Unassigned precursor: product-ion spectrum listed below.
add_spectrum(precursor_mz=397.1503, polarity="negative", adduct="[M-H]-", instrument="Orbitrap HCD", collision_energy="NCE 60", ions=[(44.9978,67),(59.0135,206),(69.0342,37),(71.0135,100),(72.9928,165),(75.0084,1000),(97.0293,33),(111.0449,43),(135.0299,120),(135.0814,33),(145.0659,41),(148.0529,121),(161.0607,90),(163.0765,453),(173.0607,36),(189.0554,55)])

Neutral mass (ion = [M-H]-): 397.1503 + 1.0073 = 398.1576 Da.
Mass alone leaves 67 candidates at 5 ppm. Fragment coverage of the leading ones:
C13H19FN10O4 +0.2 ppm, 100%
C19H26O9 -0.3 ppm, 100%
C14H23N8O4P -1.0 ppm, 100%
C16H18N10O3 +3.1 ppm, 100%
Parsimony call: C19H26O9 (-0.3 ppm, RDBE 7) beats C16H18N10O3, which covers the fragments equally but needs more heteroatom kinds.
Can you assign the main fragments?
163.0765 C10H11O2-, loss of C9H14O7
148.0529 C9H8O2-, loss of C10H17O7
75.0084 C2H3O3-, loss of C17H22O6
72.9928 C2HO3-, loss of C17H24O6
59.0135 C2H3O2-, loss of C17H22O7; acetate or sugar cross-ring ion
Rough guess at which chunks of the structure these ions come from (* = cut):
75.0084 *OC(=O)C(*)O
72.9928 *OC(=O)C(*)O
59.0135 *C(O)CO
Hence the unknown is C=C(COC(=O)C(O)C(O)CO)C12OC1C1(C)C(=CC2=O)C(O)C(O)CC1C, corresponding to C19H26O9.
What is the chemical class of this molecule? Lipids and lipid-like molecules > Prenol lipids > Sesquiterpenoids
